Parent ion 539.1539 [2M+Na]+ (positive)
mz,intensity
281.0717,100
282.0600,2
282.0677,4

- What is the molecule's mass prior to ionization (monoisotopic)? 258.0816
- Identify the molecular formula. C11H12F2N2O3
- Report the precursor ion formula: C22H24F4N4NaO6+
- MS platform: Bruker timsTOF Pro 2
- Energy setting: 40 eV
- Collision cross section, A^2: 210.6
